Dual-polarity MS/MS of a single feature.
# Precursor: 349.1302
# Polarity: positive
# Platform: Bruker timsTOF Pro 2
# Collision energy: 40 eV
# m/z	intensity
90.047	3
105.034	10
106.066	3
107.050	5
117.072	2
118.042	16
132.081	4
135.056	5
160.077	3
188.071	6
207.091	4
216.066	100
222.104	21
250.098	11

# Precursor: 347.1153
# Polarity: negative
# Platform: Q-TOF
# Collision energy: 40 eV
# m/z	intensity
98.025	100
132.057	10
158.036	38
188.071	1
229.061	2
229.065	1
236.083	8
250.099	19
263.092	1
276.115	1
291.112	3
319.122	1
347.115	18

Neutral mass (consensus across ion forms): 348.1229 from 349.1302 as [M+H]+, 348.1226 from 347.1153 as [M-H]-
Q: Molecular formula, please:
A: C19H16N4O3
Q: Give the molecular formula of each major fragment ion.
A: from the [M-H]- precursor, 250.099 C15H12N3O-; 236.083 C14H10N3O-; 158.036 C8H4N3O-; 132.057 C7H6N3-; 98.025 C4H4NO2-
Q: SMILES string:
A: O=C(Nc1cccc2cn[nH]c12)c1ccc(CN2C(=O)CCC2=O)cc1
